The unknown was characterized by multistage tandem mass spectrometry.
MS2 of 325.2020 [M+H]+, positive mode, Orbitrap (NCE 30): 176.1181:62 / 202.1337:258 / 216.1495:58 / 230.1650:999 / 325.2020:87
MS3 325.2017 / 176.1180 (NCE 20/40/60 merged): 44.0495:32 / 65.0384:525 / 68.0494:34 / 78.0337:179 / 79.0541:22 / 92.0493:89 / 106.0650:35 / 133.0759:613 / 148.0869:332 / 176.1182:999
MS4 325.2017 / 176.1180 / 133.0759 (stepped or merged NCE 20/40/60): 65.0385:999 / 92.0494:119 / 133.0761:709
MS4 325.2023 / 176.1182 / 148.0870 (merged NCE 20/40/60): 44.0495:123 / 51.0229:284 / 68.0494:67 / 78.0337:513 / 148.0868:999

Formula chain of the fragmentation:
C19H25N4O+, minus C9H11NO gives C10H14N3+, minus C2H5N gives C8H9N2+
C19H25N4O+, minus C9H11NO gives C10H14N3+, minus C2H4 gives C8H10N3+
- From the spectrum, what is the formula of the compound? C19H24N4O
- Give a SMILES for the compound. c1cc(OCC2CCCN(c3cc(C4CCC4)ncn3)C2)ccn1
